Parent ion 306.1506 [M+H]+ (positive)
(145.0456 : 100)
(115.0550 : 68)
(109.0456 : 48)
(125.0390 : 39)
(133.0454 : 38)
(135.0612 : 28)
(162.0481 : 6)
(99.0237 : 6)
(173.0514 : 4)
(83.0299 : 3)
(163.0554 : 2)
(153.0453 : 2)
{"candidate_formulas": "C17H20FNO3 (+2.0 ppm), C11H21FN5O2P (+5.4 ppm), C12H18F3N5O (-9.9 ppm); 27 CHNOPSFCl formulas within 10 ppm", "formula": "C17H20FNO3", "groups": "carboxylic acid; amide; benzene ring; aryl fluoride", "name": "3-{N-cyclopropyl-1-[2-(2-fluorophenyl)cyclopropyl]formamido}-2-methylpropanoic acid", "smiles": "CC(CN(C(=O)C1CC1c1ccccc1F)C1CC1)C(=O)O", "instrument": "Bruker timsTOF Pro 2", "collision_energy": "60 eV", "ccs": "167.6"}
